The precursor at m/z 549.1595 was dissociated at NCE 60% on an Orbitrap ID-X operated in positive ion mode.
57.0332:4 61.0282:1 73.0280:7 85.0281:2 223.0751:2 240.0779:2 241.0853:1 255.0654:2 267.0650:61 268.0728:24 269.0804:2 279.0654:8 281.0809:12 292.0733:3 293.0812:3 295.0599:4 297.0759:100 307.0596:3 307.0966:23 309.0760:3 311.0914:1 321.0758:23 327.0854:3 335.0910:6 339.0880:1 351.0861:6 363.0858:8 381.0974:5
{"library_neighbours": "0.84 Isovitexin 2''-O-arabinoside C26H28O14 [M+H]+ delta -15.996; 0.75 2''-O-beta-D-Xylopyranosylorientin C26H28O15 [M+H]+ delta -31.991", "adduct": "[M+H]+", "neutral_mass": "548.1530", "formula": "C26H28O13", "fragments": "363.0858 C21H15O6+, 321.0758 C19H13O5+, 297.0759 C17H13O5+, 281.0809 C17H13O4+, 279.0654 C17H11O4+, 268.0728 C16H12O4+, 267.0650 C16H11O4+, 73.0280 C3H5O2+", "np_class": "Shikimates and Phenylpropanoids / Isoflavonoids / Isoflavones", "groups": "phenol; alcohol; glycoside; benzene ring", "name": "Puerarin 6''-O-xyloside", "smiles": "O=c1c(-c2ccc(O)cc2)coc2c(C3OC(COC4OCC(O)C(O)C4O)C(O)C(O)C3O)c(O)ccc12", "main_family": "Fabaceae"}
